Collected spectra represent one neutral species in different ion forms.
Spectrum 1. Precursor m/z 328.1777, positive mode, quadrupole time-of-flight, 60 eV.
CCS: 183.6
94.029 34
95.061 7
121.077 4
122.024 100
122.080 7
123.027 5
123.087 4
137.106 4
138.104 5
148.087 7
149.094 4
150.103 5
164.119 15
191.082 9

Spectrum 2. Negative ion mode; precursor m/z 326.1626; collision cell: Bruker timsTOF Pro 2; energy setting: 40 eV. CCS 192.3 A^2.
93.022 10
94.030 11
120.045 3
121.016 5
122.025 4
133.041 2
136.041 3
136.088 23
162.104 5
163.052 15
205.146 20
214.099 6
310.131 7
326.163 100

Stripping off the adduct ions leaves 327.1704 from 328.1777 as [M+H]+; 327.1699 from 326.1626 as [M-H]-.
Formula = C17H21N5O2
Fragments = from the [M-H]- precursor, 310.131 C16H16N5O2-; 205.146 C11H17N4-; 163.052 C8H7N2O2-; 136.088 C7H10N3-; 94.030 C5H4NO-
Smiles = CC(C)c1nccc(N2CCN(C(=O)c3ccc(=O)[nH]c3)CC2)n1
